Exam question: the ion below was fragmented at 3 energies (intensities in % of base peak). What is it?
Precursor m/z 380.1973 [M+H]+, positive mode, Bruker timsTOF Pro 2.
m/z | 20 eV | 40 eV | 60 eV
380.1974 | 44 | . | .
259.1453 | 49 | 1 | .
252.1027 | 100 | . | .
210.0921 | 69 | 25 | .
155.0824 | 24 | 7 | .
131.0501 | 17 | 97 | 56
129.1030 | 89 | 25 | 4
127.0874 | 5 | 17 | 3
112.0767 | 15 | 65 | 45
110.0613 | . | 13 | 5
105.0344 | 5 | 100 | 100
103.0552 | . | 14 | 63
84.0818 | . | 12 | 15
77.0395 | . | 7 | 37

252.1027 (C16H14NO2+) rules the low-energy spectrum, and 105.0344 (C7H5O+) rules the high-energy one.
1. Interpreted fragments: 259.1453 C15H19N2O2+; 252.1027 C16H14NO2+; 210.0921 C14H12NO+; 155.0824 C7H11N2O2+; 131.0501 C9H7O+; 129.1030 C6H13N2O+; 127.0874 C6H11N2O+; 112.0767 C6H10NO+
2. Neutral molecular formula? C22H25N3O3
3. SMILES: NC(=O)C1CCN(C(=O)CC(NC(=O)c2ccccc2)c2ccccc2)CC1
